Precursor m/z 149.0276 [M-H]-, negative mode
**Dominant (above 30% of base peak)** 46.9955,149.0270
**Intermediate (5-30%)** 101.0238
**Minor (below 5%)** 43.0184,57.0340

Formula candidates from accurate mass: C5H10O3S (-1.3 ppm), C3H4F2N4O (-2.9 ppm), C6H3FN4 (+4.7 ppm)
Chemical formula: C5H10O3S
Annotated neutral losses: CH4S (methanethiol) to 101.0238
NP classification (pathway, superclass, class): Fatty acids; Fatty Acids and Conjugates; Hydroxy fatty acids
Please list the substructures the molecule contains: carboxylic acid; alcohol; thioether
What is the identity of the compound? 2-Hydroxy-4-(methylthio)butyric acid
Candidate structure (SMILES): CSCCC(O)C(=O)O
Reported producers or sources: Arabidopsis thaliana
Which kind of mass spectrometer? Orbitrap ID-X
Collision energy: NCE 20/30/60 merged
